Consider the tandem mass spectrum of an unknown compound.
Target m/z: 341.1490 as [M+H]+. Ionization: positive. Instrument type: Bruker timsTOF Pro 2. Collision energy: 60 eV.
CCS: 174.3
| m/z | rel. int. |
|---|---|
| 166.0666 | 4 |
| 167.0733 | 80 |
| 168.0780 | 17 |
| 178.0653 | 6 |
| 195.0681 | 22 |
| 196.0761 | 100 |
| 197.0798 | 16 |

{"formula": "C19H20N2O4", "name": "2-{4-[2-(phenylamino)benzoyl]morpholin-2-yl}acetic acid", "smiles": "O=C(O)CC1CN(C(=O)c2ccccc2Nc2ccccc2)CCO1"}
